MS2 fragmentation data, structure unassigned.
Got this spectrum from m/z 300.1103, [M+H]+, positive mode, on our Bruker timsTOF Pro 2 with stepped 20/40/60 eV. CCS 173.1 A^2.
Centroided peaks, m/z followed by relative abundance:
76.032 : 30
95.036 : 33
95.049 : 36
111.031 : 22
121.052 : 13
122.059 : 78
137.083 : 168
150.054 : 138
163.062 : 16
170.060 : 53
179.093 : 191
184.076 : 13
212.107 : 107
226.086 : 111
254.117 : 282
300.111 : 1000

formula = C14H13N5O3
name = 7-(3-nitrophenoxy)-5-propyl-[1,2,4]triazolo[1,5-a]pyrimidine
smiles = n1cnn2c(Oc3cccc([N+](=O)[O-])c3)cc(CCC)nc12
